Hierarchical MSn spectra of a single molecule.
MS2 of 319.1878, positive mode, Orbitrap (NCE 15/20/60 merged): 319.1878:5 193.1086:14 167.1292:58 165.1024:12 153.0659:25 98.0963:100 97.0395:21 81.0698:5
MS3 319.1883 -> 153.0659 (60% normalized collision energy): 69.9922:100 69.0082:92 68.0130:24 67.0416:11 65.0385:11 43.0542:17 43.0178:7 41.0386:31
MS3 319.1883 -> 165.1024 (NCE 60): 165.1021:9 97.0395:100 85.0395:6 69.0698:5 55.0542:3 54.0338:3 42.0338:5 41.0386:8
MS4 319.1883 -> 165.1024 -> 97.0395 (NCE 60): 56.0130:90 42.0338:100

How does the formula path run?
C15H23N6O2+ -(C8H14N4)-> C7H9N2O2+
adduct	[M+H]+
formula	C15H22N6O2
smiles	CC(C)c1cc(NC(=O)N2CCC(Cn3ccnn3)CC2)no1
